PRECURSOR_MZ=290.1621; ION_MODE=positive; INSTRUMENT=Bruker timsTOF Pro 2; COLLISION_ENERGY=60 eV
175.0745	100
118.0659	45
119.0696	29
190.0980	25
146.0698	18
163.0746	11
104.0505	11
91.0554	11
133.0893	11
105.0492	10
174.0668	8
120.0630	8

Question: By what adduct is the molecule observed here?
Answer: [M+H]+
Question: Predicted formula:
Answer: C14H19N5O2
Question: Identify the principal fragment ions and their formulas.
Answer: 190.0980 C10H12N3O+, 174.0668 C9H8N3O+
Question: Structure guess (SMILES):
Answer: Cc1nc2c(c(C)c1CNC(=O)NC1CC1)c(=O)[nH]n2C
